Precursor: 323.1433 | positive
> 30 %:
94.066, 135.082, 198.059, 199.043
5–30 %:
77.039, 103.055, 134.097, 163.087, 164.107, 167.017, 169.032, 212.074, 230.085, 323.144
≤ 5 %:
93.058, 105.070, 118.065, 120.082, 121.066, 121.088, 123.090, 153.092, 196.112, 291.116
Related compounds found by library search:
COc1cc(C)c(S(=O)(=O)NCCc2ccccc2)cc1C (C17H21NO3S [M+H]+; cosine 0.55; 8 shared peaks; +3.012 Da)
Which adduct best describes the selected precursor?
[M+H]+
Candidate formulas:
C10H21F3N2O6 (+2.6 ppm), C16H22N2O3S (+2.8 ppm), C15H27ClO3S (-2.9 ppm), C11H20F2N6OS (-8.4 ppm); 45 CHNOPSFCl formulas within 10 ppm
Based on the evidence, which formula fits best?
C16H22N2O3S
Product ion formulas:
230.085 C10H16NO3S+; 199.043 C9H11O3S+; 198.059 C9H12NO2S+; 135.082 C9H11O+; 94.066 C6H8N+
Detected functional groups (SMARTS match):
methoxy; nitrile; sulfonamide; benzene ring
Give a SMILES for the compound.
COCCc1ccc(S(=O)(=O)N(C)C(C)(C#N)C2CC2)cc1
Instrument:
Bruker timsTOF Pro 2
Energy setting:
20 eV
Collision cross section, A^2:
185.8
